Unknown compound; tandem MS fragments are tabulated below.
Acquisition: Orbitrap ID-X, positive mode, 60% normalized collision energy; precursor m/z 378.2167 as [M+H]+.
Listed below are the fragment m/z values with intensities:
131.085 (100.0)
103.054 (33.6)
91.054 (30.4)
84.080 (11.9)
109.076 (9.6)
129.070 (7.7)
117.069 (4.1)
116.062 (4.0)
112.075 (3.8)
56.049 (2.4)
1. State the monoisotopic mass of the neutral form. 377.2103
2. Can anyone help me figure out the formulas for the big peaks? 131.085 C10H11+, 129.070 C10H9+, 117.069 C9H9+, 116.062 C9H8+, 109.076 C6H9N2+, 103.054 C8H7+, 91.054 C7H7+, 84.080 C5H10N+
3. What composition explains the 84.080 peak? C5H10N+
4. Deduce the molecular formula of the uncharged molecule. C23H27N3O2
5. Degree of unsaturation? 12
6. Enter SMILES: Cc1ccc(NC(=O)C2CCCN(C(=O)C3(c4ccccc4)CCC3)C2)nc1
